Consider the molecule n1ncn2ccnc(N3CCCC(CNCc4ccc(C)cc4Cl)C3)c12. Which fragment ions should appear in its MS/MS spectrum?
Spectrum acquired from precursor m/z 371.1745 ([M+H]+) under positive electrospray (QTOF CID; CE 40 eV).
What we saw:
139.0318 100 C8H8Cl+
216.1250 13 C11H14N5+
162.0783 8 C7H8N5+
103.0550 5 C8H7+
214.1087 4 C11H12N5+
202.1094 3 C10H12N5+
104.0626 3 C8H8+
148.0624 3 C6H6N5+
233.1512 2 C11H17N6+
